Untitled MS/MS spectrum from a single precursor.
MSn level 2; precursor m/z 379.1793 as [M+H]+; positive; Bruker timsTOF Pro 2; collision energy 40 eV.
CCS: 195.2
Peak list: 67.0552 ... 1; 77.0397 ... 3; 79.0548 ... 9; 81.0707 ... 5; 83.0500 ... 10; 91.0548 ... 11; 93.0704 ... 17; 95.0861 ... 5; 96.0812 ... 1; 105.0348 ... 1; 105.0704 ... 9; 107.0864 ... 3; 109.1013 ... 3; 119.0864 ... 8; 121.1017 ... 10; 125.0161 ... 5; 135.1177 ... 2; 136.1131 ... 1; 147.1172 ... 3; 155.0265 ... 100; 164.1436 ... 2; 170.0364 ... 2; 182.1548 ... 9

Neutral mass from [M+H]+: 379.1793 - 1.0073 = 378.1720 Da.
83 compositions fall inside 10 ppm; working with C20H27ClN2O3 (+2.7 ppm; RDBE 8).
Diagnostic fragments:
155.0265 C8H8ClO+, loss of C12H20N2O2
121.1017 C9H13+, loss of C11H15ClN2O3
93.0704 C7H9+, loss of C13H19ClN2O3
91.0548 C7H7+, loss of C13H21ClN2O3; benzyl/tropylium
83.0500 C5H7O+, loss of C15H21ClN2O2
Rough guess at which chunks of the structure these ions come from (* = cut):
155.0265 *Cc1ccc(Cl)c(OC)c1
83.0500 *C1CCOCC1
Hit: N-[(4-chloro-3-methoxyphenyl)methyl]-1-(oxan-4-yl)-2-azaspiro[3.3]heptane-2-carboxamide, C20H27ClN2O3, COc1cc(CNC(=O)N2CC3(CCC3)C2C2CCOCC2)ccc1Cl
